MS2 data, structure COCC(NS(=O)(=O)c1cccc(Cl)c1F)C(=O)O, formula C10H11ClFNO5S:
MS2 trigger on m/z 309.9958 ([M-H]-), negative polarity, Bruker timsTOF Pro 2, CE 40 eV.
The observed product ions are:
77.966 4 NO2S-
114.034 8
128.991 74 C6H3ClF-
150.011 27
177.997 37
187.957 6 C6H3ClNO2S-
192.954 3 C6H3ClFO2S-
207.964 12 C6H4ClFNO2S-
213.974 100
CCS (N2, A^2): 228.5
